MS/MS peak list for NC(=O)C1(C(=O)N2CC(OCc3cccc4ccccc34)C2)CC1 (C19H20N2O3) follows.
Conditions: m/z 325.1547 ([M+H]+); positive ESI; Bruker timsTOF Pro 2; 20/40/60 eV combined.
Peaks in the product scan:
Product m/z:
115.055 141.071 152.063 155.086 165.071 167.086 179.087
Abundance:
0.12 1.00 0.04 0.04 0.03 0.12 0.05
ann:
- [C11H9+] [C12H8+] [C12H11+] [C13H9+] [C13H11+] [C14H11+]
